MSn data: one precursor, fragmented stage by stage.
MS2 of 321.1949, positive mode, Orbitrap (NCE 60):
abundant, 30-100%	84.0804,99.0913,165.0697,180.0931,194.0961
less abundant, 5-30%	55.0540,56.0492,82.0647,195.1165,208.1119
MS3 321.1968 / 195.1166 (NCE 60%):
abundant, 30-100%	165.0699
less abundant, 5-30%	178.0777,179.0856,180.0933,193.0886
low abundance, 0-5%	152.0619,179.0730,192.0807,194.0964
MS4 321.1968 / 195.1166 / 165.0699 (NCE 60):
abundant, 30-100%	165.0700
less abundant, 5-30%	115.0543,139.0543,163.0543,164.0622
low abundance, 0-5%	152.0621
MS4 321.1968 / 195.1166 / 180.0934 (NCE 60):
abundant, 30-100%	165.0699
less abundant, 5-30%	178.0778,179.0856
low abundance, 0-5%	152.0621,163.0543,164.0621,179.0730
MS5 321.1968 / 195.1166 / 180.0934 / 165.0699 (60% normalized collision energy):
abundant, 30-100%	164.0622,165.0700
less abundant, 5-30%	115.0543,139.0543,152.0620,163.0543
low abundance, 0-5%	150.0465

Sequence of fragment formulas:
C21H25N2O+, minus C6H10N2O gives C15H15+, minus C2H6 gives C13H9+
C21H25N2O+, minus C6H10N2O gives C15H15+, minus CH3 gives C14H12+, minus CH3 gives C13H9+
ADDUCT: [M+H-H2O]+
FORMULA: C21H26N2O2
SMILES: c1c(C)cccc1C(O)(C(=O)NN1CCCCC1)c1cccc(C)c1
NAME: 2-hydroxy-2,2-bis(3-methylphenyl)-N-(1-piperidinyl)acetamide
